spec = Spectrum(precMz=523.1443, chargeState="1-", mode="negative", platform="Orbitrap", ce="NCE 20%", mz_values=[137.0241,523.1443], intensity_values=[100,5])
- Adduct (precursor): [M-H]-
- Possible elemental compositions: C24H27F2N2O7P (-1.6 ppm), C14H31ClF5N6O3PS (-1.7 ppm), C24H28O13 (-2.7 ppm); 280 CHNOPSFCl formulas within 5 ppm
- So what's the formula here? C24H28O13
- Ontology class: Organooxygen compounds / Carbohydrates and carbohydrate conjugates
- Biosynthetic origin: Terpenoids > Meroterpenoids
- Resolved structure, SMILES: O=C(OCC1(O)COC(OC2C(Oc3ccc(O)cc3)OC(CO)C(O)C2O)C1O)c1ccc(O)cc1
- Has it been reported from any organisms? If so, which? Myrsine seguinii
